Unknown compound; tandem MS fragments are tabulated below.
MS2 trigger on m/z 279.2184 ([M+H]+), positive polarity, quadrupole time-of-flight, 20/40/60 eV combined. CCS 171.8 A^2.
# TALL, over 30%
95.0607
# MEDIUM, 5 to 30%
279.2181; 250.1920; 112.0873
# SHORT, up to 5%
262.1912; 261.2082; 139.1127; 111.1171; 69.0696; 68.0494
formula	C15H26N4O
smiles	Cn1cnc(CNC(=O)C(CN)C2CCCCCC2)c1
